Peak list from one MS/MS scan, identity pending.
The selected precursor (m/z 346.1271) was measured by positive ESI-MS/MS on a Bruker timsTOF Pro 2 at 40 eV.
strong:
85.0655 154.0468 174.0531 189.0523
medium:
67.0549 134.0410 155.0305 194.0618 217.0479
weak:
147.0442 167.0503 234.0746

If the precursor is [M+H]+, then M = 346.1271 - 1.0073 = 345.1198 Da.
Taking C16H18F3NO4 from the 67 candidates at 10 ppm (+3.0 ppm error, RDBE 7).
Main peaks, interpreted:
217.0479 C10H8F3O2+, loss of C6H11NO2
189.0523 C9H8F3O+, loss of C7H11NO3
174.0531 C8H7F3N+, loss of C8H12O4
154.0468 C8H6F2N+, loss of C8H13FO4
147.0442 C9H7O2+, loss of C7H12F3NO2
85.0655 C5H9O+, loss of C11H10F3NO3
67.0549 C5H7+, loss of C11H12F3NO4
ID: COC(=O)C(NC(=O)C1CCOCC1)c1ccccc1C(F)(F)F  FORMULA: C16H18F3NO4
